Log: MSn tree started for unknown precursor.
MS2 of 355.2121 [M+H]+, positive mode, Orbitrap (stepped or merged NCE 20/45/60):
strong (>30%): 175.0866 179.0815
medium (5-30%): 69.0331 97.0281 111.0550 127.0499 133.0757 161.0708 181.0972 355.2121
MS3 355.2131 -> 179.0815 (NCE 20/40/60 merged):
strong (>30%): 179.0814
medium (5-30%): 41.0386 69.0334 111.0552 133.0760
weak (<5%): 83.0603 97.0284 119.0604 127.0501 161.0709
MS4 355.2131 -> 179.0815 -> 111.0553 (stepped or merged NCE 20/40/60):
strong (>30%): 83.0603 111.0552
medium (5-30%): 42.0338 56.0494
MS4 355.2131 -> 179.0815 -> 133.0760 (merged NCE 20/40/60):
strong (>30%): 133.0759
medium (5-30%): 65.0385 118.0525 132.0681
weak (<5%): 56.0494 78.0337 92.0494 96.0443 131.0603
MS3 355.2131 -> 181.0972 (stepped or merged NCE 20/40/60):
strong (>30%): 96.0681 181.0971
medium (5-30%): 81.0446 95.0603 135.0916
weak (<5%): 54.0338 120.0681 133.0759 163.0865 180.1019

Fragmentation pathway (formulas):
C20H27N4O2+ -(C11H16N2)-> C9H11N2O2+ -(C4H4O)-> C5H7N2O+
C20H27N4O2+ -(C11H16N2)-> C9H11N2O2+ -(CH2O2)-> C8H9N2+
C20H27N4O2+ -(C11H14N2)-> C9H13N2O2+
Formula: C20H26N4O2
Smiles: Cn1ccnc1C1OCCC1C(=O)N1CCCN(c2ccccc2)CC1
